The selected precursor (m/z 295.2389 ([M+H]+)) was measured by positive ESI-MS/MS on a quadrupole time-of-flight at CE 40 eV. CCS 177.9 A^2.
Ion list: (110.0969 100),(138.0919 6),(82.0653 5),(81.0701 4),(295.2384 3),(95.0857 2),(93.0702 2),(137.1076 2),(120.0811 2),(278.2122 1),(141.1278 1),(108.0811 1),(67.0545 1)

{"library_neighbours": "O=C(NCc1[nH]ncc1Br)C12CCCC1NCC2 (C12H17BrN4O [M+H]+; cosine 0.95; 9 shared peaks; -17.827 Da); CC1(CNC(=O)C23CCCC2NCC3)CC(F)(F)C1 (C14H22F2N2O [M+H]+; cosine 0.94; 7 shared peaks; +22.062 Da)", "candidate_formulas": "C10H30N8S (+0.7 ppm), C14H31FN2O3 (-0.8 ppm), C17H30N2O2 (+3.0 ppm), C10H27FN8O (+8.3 ppm), C12H28F2N6 (-9.3 ppm); 6 CHNOPSFCl formulas within 10 ppm", "formula": "C17H30N2O2", "precursor_ion": "C17H31N2O2+", "fragments": "138.0919 C8H12NO+, 110.0969 C7H12N+, 82.0653 C5H8N+", "smiles": "C1CCC2NCCC12C(=O)NCC(C)(C)C1CCOCC1"}
